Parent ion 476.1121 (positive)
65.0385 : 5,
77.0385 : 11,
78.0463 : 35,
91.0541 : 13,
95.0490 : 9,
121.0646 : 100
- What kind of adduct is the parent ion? [M+H]+
- Give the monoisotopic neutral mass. 475.1047
- State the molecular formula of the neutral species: C24H18ClN5O4
- Annotate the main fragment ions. 121.0646 C8H9O+; 95.0490 C6H7O+; 91.0541 C7H7+; 78.0463 C6H6+; 77.0385 C6H5+; 65.0385 C5H5+
- m/z 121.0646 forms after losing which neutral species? C16H10ClN5O3
- What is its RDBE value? 18
- Which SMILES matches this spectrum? COc1ccc(Cn2c(=O)c3cccnc3n(Cc3cc(=O)n4cc(Cl)ccc4n3)c2=O)cc1
- Which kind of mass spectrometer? Orbitrap ID-X, MSn scans merged into one pseudo-MS2
- Which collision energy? stepped or merged NCE 20/30/40/60
